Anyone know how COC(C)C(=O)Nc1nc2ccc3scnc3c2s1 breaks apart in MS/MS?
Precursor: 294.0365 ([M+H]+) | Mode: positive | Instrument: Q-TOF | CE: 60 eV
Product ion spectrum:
94.9957; 16%
120.9983; 9%
122.0064; 23%
134.0058; 10%
137.0173; 16%
138.9675; 100%
148.0092; 19%
149.0167; 18%
153.9783; 25%
165.9784; 93%
173.0171; 9%
174.0249; 39%
175.0217; 58%
180.9895; 44%
191.9812; 35%
192.9886; 33%
200.0278; 11%
207.0010; 56%
208.0003; 49%
234.0154; 12%
Collision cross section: 163.9
